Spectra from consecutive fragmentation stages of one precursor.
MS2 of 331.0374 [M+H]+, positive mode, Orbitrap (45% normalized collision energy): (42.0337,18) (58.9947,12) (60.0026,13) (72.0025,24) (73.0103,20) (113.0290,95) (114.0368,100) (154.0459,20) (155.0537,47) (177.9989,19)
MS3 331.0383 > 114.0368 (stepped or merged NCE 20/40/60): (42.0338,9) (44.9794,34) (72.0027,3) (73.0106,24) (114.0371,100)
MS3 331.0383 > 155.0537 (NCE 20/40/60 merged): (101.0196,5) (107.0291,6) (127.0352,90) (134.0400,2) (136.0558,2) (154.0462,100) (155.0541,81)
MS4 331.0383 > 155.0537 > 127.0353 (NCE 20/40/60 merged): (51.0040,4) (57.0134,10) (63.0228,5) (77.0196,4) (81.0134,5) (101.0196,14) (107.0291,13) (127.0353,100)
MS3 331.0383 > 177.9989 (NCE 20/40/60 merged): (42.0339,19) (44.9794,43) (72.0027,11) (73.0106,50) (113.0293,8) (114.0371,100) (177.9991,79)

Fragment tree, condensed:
C13H13F2N2O2S2+ -(C8H5F2NO2S)-> C5H8NS+
C13H13F2N2O2S2+ -(C8H5F2N)-> C5H8NO2S2+
Formula: C13H12F2N2O2S2
Smiles: Cc1nc(C)c(S(=O)(=O)N2CCc3c(F)cc(F)cc32)s1
